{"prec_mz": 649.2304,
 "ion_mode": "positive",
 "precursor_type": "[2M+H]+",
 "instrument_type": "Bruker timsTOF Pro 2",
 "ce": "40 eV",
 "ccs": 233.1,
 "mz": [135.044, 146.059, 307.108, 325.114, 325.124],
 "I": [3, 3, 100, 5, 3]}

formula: C18H16N2O4
fragments: 307.108 C18H15N2O3+, 135.044 C8H7O2+
smiles: O=C1CC(C(=O)NCc2ccc(C(=O)O)cc2)c2ccccc2N1
